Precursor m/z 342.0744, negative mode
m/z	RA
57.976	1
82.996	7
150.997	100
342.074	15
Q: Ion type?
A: [M-H]-
Q: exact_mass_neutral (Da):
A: 343.0813
Q: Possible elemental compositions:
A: C19H12F3NO2 (-1.0 ppm), C17H17N3OS2 (+1.1 ppm), C15H19FNO3PS (+2.8 ppm), C16H13F4NO3 (-4.3 ppm); 42 CHNOPSFCl formulas within 5 ppm
Q: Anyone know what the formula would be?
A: C17H17N3OS2
Q: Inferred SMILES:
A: n1nc(NC(=O)c2cccs2)sc1-c1ccc(C(C)(C)C)cc1
Q: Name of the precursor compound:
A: N-[5-(4-tert-butylphenyl)-1,3,4-thiadiazol-2-yl]thiophene-2-carboxamide
Q: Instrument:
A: Orbitrap ID-X
Q: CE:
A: 45% (normalized)
